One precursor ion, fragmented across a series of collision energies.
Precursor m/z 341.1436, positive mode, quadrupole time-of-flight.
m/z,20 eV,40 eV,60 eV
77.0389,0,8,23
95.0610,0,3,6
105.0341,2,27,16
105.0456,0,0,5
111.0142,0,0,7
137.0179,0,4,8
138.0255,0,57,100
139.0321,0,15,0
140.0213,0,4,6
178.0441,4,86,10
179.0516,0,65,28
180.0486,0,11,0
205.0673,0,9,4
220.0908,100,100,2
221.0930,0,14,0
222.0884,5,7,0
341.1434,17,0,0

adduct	[M+H]+
fragments	220.0908 C11H14N3S+; 178.0441 C8H8N3S+; 105.0341 C7H5O+; 77.0389 C6H5+
formula	C18H20N4OS
smiles	c1nn(C)cc1-c1csc(C(CCC)NC(=O)c2ccccc2)n1
